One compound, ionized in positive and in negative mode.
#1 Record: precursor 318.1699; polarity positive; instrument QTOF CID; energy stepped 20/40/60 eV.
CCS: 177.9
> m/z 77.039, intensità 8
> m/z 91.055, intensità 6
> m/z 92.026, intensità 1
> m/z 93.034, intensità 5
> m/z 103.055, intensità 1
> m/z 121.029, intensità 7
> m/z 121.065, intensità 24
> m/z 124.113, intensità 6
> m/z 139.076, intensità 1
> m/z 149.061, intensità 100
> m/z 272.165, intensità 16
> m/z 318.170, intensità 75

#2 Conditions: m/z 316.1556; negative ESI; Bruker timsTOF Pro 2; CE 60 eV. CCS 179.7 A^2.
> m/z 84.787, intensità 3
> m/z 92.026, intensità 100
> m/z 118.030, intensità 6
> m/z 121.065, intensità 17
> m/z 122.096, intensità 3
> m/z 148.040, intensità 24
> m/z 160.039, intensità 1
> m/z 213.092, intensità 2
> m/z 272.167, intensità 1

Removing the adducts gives 317.1626 from 318.1699 as [M+H]+; 317.1629 from 316.1556 as [M-H]-.
1. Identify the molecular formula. C18H23NO4
2. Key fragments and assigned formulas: from the [M-H]- precursor, 148.040 C8H6NO2-; 122.096 C8H12N-; 121.065 C8H9O-; 118.030 C7H4NO-; 92.026 C6H4O-
3. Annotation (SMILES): CCOc1cccc(C(=O)N2CC3CCCCC3(C(=O)O)C2)c1
4. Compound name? rac-(3aR,7aR)-2-(3-ethoxybenzoyl)-octahydro-1H-isoindole-3a-carboxylic acid
